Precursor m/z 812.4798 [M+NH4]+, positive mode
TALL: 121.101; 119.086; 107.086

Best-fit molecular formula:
C42H66O14
What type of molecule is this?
Lipids and lipid-like molecules > Prenol lipids > Terpene glycosides
Report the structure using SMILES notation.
CC1OC(OC2CCC3(C)C(CCC4(C)C3CC=C3C5CC(C)(C)CCC5(C(=O)OC5OC(CO)C(O)C(O)C5O)CCC34C(=O)O)C2(C)C)C(O)C(O)C1O
Which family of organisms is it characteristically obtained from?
Rubiaceae
Which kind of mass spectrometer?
Orbitrap ID-X
Which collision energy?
NCE 60%
